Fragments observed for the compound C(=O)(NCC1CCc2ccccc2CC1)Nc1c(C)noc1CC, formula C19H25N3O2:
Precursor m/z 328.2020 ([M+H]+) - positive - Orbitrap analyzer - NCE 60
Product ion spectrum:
s (over 30%): m/z 58.0652, 86.0602, 117.0703, 110.0604
m (5 to 30%): m/z 100.0759, 44.0496, 82.0653, 57.0336, 72.0809, 42.0340, 71.0605, 105.0703, 131.0860
w (up to 5%): m/z 41.0387, 115.0547, 84.0446, 55.0543, 176.0718, 91.0545, 68.0496
